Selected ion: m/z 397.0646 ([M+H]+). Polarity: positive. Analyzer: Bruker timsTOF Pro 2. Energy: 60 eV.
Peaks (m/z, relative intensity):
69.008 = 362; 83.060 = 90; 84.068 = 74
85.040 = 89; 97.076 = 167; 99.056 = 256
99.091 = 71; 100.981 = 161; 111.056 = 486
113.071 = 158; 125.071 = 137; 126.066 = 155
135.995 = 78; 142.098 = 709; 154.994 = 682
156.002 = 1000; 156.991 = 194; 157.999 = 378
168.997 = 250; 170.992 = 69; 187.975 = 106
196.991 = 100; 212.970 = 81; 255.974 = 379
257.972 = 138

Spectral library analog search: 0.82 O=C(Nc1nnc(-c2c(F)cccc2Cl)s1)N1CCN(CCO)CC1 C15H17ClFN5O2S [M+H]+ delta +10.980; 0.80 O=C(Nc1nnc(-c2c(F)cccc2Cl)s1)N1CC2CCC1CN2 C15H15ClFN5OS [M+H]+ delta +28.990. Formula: C15H14ClFN6O2S. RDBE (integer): 11. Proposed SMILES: O=C(Nc1nnc(-c2ccc(Cl)cc2F)s1)N1CCN2C(=O)NCC2C1. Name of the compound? N-[5-(4-chloro-2-fluorophenyl)-1,3,4-thiadiazol-2-yl]-3-oxo-octahydroimidazo[1,5-a]pyrazine-7-carboxamide.
